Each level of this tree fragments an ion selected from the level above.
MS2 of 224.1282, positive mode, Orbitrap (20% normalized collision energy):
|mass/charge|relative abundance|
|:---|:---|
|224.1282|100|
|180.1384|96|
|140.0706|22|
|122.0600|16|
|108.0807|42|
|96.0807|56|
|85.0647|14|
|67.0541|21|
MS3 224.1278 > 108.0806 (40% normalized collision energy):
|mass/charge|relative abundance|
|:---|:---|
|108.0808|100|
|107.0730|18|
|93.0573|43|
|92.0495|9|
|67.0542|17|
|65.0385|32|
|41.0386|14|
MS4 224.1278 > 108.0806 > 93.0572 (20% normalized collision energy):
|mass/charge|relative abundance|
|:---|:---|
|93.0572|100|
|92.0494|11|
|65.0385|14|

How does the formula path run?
C12H18NO3+ -(C5H8O3)-> C7H10N+ -(CH3)-> C6H7N+
Question: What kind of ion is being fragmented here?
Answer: [M+H]+
Question: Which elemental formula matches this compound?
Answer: C12H17NO3
Question: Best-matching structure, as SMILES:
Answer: Cc1cc(C(=O)O)c(C)n1C1CCOCC1
